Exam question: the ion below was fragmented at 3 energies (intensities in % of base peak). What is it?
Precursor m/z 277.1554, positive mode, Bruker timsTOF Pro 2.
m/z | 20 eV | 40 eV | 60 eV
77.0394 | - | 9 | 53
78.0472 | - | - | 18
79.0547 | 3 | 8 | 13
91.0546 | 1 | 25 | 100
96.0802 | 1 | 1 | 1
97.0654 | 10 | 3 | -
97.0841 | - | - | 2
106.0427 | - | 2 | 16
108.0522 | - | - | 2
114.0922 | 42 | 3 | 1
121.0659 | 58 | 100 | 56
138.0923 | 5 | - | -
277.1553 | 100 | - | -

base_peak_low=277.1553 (C15H21N2O3+); base_peak_high=91.0546 (C7H7+)
Selected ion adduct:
[M+H]+
Main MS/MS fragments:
121.0659 C8H9O+, 114.0922 C6H12NO+, 106.0427 C7H6O+, 97.0654 C6H9O+, 91.0546 C7H7+, 79.0547 C6H7+, 78.0472 C6H6+, 77.0394 C6H5+
Write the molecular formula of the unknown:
C15H20N2O3
Write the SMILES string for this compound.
COc1cccc(CNC(=O)NC2CC3CCC2O3)c1
